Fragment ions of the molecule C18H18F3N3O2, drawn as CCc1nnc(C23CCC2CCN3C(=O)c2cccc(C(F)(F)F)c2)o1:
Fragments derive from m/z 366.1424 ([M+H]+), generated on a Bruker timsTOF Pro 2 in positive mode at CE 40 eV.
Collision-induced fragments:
{"mz_array": [121.0767, 145.0270, 165.1031, 173.0216, 177.1032, 268.0952], "intensity_array": [0.05, 0.16, 0.04, 1.00, 0.05, 0.04]}
